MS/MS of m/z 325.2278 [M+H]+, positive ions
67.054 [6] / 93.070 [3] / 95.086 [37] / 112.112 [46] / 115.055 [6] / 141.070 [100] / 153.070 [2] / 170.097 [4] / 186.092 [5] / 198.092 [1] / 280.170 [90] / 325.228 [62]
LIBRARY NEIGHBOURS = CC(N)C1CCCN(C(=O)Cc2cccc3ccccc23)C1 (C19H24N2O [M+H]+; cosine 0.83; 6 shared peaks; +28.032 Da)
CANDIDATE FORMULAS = C21H28N2O (+1.1 ppm), C19H33O2P (-4.0 ppm), C16H34FO3P (-7.5 ppm), C15H33ClN2O3 (+7.9 ppm), C17H34ClFO2 (-8.1 ppm); 18 CHNOPSFCl formulas within 10 ppm
FORMULA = C21H28N2O
FRAGMENTS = 280.170 C19H22NO+; 186.092 C12H12NO+; 170.097 C12H12N+; 141.070 C11H9+; 112.112 C7H14N+; 95.086 C7H11+; 67.054 C5H7+
RDBE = 9
SMILES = CN(C)C1(CNC(=O)Cc2cccc3ccccc23)CCCCC1
INSTRUMENT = Bruker timsTOF Pro 2
COLLISION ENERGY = stepped 20/40/60 eV
CCS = 175.9
